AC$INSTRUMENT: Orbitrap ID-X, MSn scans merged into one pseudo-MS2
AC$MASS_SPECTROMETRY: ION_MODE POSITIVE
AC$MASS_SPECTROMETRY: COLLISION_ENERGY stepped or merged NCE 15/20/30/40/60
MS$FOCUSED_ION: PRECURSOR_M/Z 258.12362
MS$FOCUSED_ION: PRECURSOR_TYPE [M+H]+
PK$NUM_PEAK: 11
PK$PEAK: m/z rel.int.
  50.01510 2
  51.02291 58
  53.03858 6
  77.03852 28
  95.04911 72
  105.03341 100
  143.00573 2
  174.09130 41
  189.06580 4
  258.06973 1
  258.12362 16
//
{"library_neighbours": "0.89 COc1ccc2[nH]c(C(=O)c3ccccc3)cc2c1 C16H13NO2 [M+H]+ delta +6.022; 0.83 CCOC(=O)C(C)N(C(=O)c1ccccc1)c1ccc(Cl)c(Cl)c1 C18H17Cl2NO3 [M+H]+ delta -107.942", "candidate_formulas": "C14H15N3O2 (-0.3 ppm), C6H17ClFN7O (-1.4 ppm), C7H15N9S (-3.0 ppm); 9 CHNOPSFCl formulas within 5 ppm", "formula": "C14H15N3O2", "precursor_ion": "C14H16N3O2+", "rdbe": "9", "smiles": "Cc1nnc(C2CCCN2C(=O)c2ccccc2)o1"}
